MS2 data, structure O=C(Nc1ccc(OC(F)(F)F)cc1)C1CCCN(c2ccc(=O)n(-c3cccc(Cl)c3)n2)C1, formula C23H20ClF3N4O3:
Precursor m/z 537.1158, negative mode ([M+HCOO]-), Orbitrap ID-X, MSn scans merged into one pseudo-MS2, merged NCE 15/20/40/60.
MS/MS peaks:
strong (>30%): 176.0320 246.0428 [C12H9ClN3O-] 491.1103 [C23H19ClF3N4O3-] 84.9900 [CF3O-]
medium (5-30%): 126.0109 302.0701 [C15H13ClN3O2-] 110.0405 205.0160 93.0453
